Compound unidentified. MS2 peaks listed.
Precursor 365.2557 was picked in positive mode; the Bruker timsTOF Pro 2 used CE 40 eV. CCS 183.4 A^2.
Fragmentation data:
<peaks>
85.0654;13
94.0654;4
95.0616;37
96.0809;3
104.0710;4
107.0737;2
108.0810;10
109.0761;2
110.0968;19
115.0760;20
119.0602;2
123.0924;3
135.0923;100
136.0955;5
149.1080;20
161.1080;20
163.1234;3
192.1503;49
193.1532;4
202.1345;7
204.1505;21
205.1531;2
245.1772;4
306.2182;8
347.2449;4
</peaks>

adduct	[M+H]+
neutral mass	364.2474
precursor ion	C19H33N4O3+
fragments	204.1505 C12H18N3+, 192.1503 C11H18N3+, 135.0923 C8H11N2+, 115.0760 C6H11O2+, 95.0616 C5H7N2+
formula	C19H32N4O3
rdbe	6
groups	amide; tertiary amine; piperidine; pyrazole
smiles	CN(CC1CCCN(C)C1c1cnn(C)c1)C(=O)COCC1CCCO1
